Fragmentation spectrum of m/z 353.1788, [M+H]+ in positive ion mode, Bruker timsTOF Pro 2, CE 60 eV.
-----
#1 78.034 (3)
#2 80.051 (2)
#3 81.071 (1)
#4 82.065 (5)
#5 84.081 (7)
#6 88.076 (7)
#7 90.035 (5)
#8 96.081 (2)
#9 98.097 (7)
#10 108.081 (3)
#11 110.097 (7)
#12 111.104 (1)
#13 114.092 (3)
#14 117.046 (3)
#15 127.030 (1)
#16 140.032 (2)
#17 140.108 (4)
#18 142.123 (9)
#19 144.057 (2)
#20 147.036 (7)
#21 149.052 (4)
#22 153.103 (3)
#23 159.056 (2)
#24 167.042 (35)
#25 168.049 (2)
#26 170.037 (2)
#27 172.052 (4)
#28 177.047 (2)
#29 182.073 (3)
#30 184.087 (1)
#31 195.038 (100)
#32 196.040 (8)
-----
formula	C17H22F2N4O2
smiles	COCCN1CCC(NC(=O)c2c(C(F)F)nc3ccccn23)CC1
